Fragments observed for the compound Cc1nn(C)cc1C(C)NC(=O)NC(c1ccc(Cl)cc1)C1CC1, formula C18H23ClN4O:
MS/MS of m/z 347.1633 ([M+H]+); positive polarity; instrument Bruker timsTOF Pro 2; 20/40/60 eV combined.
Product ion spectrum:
347.164 -- 34 <C18H24ClN4O+>
166.098 -- 14 <C8H12N3O+>
165.047 -- 8 <C10H10Cl+>
130.078 -- 8 <C10H10+>
129.070 -- 6 <C10H9+>
125.016 -- 3 <C7H6Cl+>
123.092 -- 100 <C7H11N2+>
97.077 -- 26 <C5H9N2+>
CCS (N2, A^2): 182.7
